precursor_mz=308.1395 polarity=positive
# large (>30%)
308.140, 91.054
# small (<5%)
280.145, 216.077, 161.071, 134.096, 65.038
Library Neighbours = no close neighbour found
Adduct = [M+H]+
Formula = C18H17N3O2
Fragments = 134.096 C9H12N+; 91.054 C7H7+
Groups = lactam, benzene ring, piperazine
Smiles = c1ccc2nc(N3CCN(Cc4ccccc4)C(=O)C3)oc2c1
Instrument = Orbitrap ID-X
Collision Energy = stepped or merged NCE 20/30/60
